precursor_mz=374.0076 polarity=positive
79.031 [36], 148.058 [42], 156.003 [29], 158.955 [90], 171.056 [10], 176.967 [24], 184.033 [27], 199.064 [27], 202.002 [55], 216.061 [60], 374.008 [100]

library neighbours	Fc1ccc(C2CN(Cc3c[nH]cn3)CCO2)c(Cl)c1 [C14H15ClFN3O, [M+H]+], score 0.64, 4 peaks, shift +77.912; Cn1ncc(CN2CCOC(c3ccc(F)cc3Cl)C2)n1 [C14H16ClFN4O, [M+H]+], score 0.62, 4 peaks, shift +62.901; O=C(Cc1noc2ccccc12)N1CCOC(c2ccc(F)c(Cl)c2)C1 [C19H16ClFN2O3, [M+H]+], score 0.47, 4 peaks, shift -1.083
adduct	[M+H]+
formula	C14H14BrClFN3O
fragments	216.061 C10H12ClFNO+; 184.033 C9H8ClFN+; 158.955 C4H4BrN2+; 156.003 C7H4ClFN+; 148.058 C9H7FN+
smiles	Fc1ccc(C2CN(Cc3[nH]ncc3Br)CCO2)cc1Cl
instrument	Bruker timsTOF Pro 2
collision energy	20/40/60 eV combined
ccs	168.8
